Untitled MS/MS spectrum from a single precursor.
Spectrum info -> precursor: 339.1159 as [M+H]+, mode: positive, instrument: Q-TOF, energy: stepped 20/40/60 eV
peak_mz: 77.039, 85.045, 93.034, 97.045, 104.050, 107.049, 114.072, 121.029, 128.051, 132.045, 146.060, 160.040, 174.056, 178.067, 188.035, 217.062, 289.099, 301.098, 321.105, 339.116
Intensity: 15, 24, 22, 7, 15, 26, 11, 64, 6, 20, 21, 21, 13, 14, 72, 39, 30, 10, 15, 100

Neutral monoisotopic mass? 338.1078
Formula, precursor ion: C16H17F2N2O4+
Peak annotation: 321.105 C16H15F2N2O3+, 146.060 C9H8NO+, 132.045 C8H6NO+, 93.034 C6H5O+, 85.045 C5H6F+
From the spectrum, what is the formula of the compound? C16H16F2N2O4
Total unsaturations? 9
Give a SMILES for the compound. O=C(c1cc(-c2cccc(O)c2)on1)N1CCC(F)(F)C(CO)C1
